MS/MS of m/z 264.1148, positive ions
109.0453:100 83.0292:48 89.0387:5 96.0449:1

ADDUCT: [M+H]+
FORMULA: C13H14FN3O2
FRAGMENTS: 109.0453 C7H6F+, 89.0387 C7H5+
SMILES: Cc1cc(CNC(=O)NCc2ccc(F)cc2)on1
INSTRUMENT: Bruker timsTOF Pro 2
COLLISION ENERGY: 60 eV
CCS: 159.2
